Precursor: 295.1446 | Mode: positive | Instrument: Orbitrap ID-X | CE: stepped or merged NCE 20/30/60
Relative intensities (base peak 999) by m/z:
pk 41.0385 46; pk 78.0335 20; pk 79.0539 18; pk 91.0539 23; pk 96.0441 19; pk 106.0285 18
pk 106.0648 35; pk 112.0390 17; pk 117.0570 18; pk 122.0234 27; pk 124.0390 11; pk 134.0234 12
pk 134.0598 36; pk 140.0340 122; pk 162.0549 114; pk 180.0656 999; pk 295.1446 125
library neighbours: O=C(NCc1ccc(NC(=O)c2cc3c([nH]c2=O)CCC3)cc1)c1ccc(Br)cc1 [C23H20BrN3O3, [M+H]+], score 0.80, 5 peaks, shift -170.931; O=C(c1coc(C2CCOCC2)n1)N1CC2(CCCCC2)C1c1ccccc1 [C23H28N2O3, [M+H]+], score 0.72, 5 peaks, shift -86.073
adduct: [M+H]+
formula: C18H18N2O2
groups: amide; benzene ring; pyridine
smiles: C(=O)(c1cccn(C2CC2)c1=O)N1CC(C)c2ccccc21
